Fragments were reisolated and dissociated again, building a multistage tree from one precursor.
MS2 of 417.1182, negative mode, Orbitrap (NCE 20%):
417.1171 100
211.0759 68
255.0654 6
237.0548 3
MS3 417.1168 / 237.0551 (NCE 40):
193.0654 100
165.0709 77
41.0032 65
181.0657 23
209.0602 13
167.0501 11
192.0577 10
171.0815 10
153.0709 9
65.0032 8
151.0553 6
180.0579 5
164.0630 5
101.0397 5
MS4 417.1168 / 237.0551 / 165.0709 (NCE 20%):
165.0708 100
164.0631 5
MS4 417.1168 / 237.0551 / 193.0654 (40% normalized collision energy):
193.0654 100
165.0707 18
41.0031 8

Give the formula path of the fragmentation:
C21H21O9-, minus C6H12O6 gives C15H9O3-, minus C2O3 gives C13H9-
C21H21O9-, minus C6H12O6 gives C15H9O3-, minus CO2 gives C14H9O-
How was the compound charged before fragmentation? [M-H]-. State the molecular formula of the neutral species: C21H22O9. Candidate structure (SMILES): c1ccccc1C=Cc1cc(O)cc(O)c1C(=O)OC1OC(CO)C(O)C(O)C1O. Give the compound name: [3,4,5-trihydroxy-6-(hydroxymethyl)oxan-2-yl] 2,4-dihydroxy-6-[(E)-2-phenylethenyl]benzoate.
